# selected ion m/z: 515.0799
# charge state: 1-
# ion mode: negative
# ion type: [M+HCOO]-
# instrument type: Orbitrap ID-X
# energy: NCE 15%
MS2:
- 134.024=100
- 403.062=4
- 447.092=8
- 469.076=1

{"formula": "C20H12F6N4O3", "smiles": "O=C(Nc1cnn(Cc2ccc(C(F)(F)F)cc2C(F)(F)F)c1)c1cc(-c2ccco2)on1", "name": "Ceapin-A7"}
